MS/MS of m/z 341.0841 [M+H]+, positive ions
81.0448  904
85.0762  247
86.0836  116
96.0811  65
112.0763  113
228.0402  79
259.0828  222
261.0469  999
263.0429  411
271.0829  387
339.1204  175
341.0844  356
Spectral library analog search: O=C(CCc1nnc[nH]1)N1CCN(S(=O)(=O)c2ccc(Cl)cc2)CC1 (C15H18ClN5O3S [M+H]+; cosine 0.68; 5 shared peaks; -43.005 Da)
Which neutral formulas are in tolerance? C17H10F2N4O2 (-1.1 ppm), C14H17ClN4O2S (+2.2 ppm), C12H18F6S2 (+4.2 ppm), C13H19Cl2F5 (-4.6 ppm), C11H21ClN4O2S2 (-7.7 ppm); 106 CHNOPSFCl formulas within 10 ppm
Which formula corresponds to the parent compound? C14H17ClN4O2S
Q: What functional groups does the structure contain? tertiary amine; sulfonamide; benzene ring; piperazine; imidazole; aryl chloride
Can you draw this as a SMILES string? O=S(=O)(c1cccc(Cl)c1)N1CCN(Cc2cnc[nH]2)CC1
Annotated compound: 1-(3-chlorobenzenesulfonyl)-4-[(1H-imidazol-5-yl)methyl]piperazine
Instrument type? Bruker timsTOF Pro 2
CE: stepped 20/40/60 eV
CCS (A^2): 178.8
